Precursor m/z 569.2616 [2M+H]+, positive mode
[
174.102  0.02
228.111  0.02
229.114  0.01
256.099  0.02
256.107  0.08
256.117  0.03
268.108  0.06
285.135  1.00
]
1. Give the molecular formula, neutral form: C15H16N4O2
2. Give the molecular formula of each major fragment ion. 285.135 C15H17N4O2+, 268.108 C15H14N3O2+, 256.107 C14H14N3O2+
3. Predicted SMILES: Cn1ccnc1-c1cccc(NC(=O)C2CNC(=O)C2)c1
4. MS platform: Bruker timsTOF Pro 2
5. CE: 20/40/60 eV combined
6. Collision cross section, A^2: 278.4
